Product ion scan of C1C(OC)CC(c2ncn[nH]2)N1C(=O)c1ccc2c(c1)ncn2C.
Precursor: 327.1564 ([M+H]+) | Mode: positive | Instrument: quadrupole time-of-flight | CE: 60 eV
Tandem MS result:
strong (>30%): 131.0614 [C8H7N2+] 159.0598
medium (5-30%): 116.0380 [C7H4N2+] 104.0505 90.0349 [C6H4N+]
weak (<5%): 77.0396 [C6H5+]
